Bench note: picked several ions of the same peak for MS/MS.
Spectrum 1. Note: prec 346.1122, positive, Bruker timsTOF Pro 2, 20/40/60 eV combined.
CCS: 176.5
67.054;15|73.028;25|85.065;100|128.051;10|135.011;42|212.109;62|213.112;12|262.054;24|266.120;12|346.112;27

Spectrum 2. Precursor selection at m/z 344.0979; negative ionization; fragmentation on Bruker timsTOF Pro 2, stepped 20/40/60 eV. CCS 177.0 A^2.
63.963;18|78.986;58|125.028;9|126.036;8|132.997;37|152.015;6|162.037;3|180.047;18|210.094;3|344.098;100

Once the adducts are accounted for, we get 345.1049 from 346.1122 as [M+H]+, 345.1052 from 344.0979 as [M-H]-.
formula: C15H20FNO5S
fragments: from the [M+H]+ precursor, 262.054 C10H13FNO4S+; 212.109 C11H15FNO2+; 135.011 C4H7O3S+; 85.065 C5H9O+; 73.028 C3H5O2+
smiles: CS(=O)(=O)CCC(=O)Nc1cc(F)ccc1OCC1CCCO1
